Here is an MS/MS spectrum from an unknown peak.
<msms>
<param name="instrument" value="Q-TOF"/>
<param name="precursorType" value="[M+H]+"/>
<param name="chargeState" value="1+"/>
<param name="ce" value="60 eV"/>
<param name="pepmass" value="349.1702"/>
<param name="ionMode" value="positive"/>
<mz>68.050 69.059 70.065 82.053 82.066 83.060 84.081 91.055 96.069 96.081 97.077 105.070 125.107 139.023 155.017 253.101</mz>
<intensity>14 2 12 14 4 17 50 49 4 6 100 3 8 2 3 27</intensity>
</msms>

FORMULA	C17H24N4O2S
SMILES	Cc1ccc(S(=O)(=O)N2CCN(CCCn3ccnc3)CC2)cc1
